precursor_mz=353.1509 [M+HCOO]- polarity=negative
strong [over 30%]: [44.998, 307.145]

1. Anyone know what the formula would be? C19H20N2O2
2. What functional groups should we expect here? amide; benzene ring; indole
3. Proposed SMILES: CCOc1ccccc1NC(=O)CCc1cccc2[nH]ccc12
4. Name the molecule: N-(2-ETHOXYPHENYL)-3-(1H-INDOL-4-YL)PROPANAMIDE
5. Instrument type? Orbitrap ID-X
6. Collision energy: 20% (normalized)
